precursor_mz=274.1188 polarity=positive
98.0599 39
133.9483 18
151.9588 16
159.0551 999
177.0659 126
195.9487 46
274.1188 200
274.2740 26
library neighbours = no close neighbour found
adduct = [M+H]+
formula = C14H15N3O3
fragments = 159.0551 C9H7N2O+, 98.0599 C5H8NO+
smiles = Cn1nc(C(=O)N2CCC(C(=O)O)C2)c2ccccc21
instrument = Orbitrap ID-X
collision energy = NCE 20
